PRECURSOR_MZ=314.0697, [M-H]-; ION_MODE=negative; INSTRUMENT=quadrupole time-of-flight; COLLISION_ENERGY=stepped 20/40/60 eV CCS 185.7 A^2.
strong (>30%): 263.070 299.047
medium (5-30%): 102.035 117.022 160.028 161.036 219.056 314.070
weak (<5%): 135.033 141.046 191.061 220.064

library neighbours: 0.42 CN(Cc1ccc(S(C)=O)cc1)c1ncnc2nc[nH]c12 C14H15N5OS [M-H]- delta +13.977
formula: C16H14ClN3O2
fragments: 299.047 C15H10ClN3O2-, 263.070 C15H9N3O2-, 219.056 C14H7N2O-, 161.036 C8H5N2O2-, 102.035 C7H4N-
neutral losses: CH3 (a methyl radical) to 299.047
rdbe: 11
smiles: COc1c(NCc2cccc(C#N)c2)cc(Cl)cc1C(N)=O
